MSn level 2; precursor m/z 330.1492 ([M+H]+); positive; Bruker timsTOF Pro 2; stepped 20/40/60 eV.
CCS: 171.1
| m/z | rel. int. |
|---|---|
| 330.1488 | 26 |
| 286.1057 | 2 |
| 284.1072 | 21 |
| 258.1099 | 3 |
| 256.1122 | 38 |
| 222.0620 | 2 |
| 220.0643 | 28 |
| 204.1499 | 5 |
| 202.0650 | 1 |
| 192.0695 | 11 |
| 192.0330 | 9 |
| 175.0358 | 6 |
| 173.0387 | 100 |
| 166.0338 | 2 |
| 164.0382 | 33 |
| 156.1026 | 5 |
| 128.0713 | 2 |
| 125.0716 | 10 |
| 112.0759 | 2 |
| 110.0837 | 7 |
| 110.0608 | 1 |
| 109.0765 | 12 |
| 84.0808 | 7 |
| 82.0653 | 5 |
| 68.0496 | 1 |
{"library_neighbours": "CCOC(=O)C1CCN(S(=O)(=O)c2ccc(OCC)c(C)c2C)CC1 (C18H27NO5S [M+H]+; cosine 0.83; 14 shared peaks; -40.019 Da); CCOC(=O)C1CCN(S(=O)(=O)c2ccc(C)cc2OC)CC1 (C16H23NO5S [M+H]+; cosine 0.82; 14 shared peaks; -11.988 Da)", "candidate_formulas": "C10H22F2N5O3P (-2.8 ppm), C14H23N3O4S (+3.0 ppm), C10H16F5N7 (+9.7 ppm); 48 CHNOPSFCl formulas within 10 ppm", "formula": "C14H23N3O4S", "precursor_ion": "C14H24N3O4S+", "fragments": "256.1122 C11H18N3O2S+; 220.0643 C8H14NO4S+; 164.0382 C5H10NO3S+", "groups": "ester, sulfonamide, piperidine, pyrazole", "smiles": "CCOC(=O)C1CCCN(S(=O)(=O)c2c(C)nn(C)c2C)C1"}
